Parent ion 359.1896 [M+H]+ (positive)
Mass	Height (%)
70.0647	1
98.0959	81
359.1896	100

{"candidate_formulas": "C9H24F2N10OS (0.0 ppm), C11H22N10O4 (-0.6 ppm), C19H26N4OS (-1.1 ppm), C15H29ClF2N2O3 (-3.2 ppm); 28 CHNOPSFCl formulas within 5 ppm", "formula": "C19H26N4OS", "smiles": "c1cc2nc(C)sc2cc1C(=O)NC1CCN(C2CCN(C)CC2)C1", "instrument": "Orbitrap ID-X", "collision_energy": "NCE 20"}
